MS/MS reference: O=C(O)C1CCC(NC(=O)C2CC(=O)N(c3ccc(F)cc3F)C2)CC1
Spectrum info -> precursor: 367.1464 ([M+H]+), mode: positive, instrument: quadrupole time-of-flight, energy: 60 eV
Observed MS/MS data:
# +++ (> 30 %)
142.047
# ++ (5–30 %)
81.071, 95.030, 114.028, 122.041, 140.031
# + (≤ 5 %)
79.055, 115.036
